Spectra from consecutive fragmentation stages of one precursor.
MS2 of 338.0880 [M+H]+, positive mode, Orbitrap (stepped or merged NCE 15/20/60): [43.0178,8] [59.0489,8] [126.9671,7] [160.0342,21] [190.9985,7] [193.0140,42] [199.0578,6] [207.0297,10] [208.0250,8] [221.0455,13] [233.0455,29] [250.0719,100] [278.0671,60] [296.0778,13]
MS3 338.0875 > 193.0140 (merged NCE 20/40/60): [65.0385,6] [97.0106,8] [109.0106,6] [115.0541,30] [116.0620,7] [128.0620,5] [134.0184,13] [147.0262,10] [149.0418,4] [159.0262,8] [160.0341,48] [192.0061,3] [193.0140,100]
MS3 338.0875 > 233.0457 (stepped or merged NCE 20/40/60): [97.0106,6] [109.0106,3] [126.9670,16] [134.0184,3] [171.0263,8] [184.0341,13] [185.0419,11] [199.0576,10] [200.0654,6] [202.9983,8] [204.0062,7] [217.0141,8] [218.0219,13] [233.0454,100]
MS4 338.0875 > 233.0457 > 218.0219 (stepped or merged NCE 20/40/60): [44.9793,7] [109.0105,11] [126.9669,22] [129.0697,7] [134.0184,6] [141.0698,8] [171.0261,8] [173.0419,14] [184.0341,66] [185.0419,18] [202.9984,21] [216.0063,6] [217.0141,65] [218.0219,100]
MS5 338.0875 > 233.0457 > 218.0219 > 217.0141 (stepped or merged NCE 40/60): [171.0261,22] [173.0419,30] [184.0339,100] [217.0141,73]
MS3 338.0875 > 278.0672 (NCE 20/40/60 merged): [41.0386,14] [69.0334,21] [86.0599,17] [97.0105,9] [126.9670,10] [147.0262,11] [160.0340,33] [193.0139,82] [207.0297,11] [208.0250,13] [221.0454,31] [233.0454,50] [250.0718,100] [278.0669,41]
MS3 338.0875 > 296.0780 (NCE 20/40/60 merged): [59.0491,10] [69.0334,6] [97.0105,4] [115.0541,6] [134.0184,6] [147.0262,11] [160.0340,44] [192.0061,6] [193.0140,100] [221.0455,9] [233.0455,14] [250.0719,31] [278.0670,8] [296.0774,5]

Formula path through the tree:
C16H20NO3S2+ -(C6H11NO3)-> C10H9S2+
C16H20NO3S2+ -(C2H4O2)-> C14H16NOS2+
C16H20NO3S2+ -(C2H2O)-> C14H18NO2S2+
{"formula": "C16H19NO3S2", "smiles": "CC(=O)OC(C)(C)C(=O)NCCc1ccc(-c2cccs2)s1", "name": "1-[(2-{[2,2'-bithiophene]-5-yl}ethyl)carbamoyl]-1-methylethyl acetate"}
